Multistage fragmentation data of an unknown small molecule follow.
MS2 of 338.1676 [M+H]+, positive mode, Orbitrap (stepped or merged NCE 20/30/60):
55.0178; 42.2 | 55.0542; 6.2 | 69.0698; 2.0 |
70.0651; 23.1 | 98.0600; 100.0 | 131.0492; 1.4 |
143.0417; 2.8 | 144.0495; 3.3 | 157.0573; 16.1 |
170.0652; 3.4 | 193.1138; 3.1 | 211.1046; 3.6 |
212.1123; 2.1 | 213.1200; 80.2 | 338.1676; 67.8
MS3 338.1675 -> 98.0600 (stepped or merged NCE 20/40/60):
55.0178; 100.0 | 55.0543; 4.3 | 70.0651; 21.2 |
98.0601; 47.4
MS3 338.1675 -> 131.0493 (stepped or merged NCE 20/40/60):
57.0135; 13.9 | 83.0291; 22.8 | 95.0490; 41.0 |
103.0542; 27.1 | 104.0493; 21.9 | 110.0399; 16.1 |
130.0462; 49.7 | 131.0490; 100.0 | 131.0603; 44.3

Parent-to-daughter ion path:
C17H22F2N3O2+ -(C12H14F2N2O)-> C5H8NO+
Question: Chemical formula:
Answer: C17H21F2N3O2
Question: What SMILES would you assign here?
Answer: O=C1CCCC(C(=O)Nc2cc(F)c(F)cc2N2CCCCC2)N1
